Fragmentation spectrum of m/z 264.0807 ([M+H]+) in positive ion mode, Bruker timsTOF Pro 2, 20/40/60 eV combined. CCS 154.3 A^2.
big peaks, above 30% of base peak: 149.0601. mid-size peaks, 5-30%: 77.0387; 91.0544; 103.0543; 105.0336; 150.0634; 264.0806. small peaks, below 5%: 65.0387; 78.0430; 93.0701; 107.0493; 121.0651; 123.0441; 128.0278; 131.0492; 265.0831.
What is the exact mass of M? 263.0728. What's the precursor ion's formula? C12H14N3O2S+. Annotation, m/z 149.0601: C9H9O2+. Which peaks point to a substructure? 91.0544 = benzyl/tropylium; 77.0387 = phenyl. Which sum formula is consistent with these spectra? C12H13N3O2S. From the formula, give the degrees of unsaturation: 8. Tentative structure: N(Cc1cccc2c1OCCO2)c1nc(C)ns1.
